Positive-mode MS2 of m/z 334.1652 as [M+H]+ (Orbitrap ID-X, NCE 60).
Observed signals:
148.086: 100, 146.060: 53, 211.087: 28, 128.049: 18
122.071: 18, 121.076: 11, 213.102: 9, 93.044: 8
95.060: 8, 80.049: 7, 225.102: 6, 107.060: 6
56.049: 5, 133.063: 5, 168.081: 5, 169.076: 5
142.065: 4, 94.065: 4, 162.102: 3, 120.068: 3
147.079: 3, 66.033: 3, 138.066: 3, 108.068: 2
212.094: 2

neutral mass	333.1590
precursor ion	C19H20N5O+
fragments	211.087 C13H11N2O+, 148.086 C8H10N3+, 128.049 C9H6N+, 122.071 C6H8N3+, 121.076 C7H9N2+
formula	C19H19N5O
smiles	N(C)(C(=O)c1nccc2ccccc12)C1CN(c2ccc(C)nn2)C1
name	N-methyl-N-[1-(6-methylpyridazin-3-yl)azetidin-3-yl]isoquinoline-1-carboxamide
